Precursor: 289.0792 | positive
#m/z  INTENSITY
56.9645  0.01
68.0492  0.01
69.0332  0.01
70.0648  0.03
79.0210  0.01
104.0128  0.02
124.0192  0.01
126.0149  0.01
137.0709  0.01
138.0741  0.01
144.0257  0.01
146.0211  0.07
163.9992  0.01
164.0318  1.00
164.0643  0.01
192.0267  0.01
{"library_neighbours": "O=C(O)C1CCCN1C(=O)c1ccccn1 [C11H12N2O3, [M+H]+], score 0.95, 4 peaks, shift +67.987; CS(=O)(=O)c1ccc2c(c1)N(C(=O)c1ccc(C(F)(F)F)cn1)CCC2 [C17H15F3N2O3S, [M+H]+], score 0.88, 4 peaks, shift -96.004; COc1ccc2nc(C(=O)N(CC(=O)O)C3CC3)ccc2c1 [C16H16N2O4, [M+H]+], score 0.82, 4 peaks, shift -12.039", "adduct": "[M+H]+", "neutral_mass": "288.0722", "candidate_formulas": "C12H11F3N2O3 (-0.9 ppm), C16H14FO2P (+1.3 ppm), C9H12N4O7 (+4.6 ppm); 26 CHNOPSFCl formulas within 5 ppm", "formula": "C12H11F3N2O3", "precursor_ion": "C12H12F3N2O3+", "fragments": "146.0211 C6H3F3N+", "smiles": "O=C(O)C1CCN(C(=O)c2ccc(C(F)(F)F)cn2)C1", "instrument": "Orbitrap ID-X", "collision_energy": "NCE 60"}
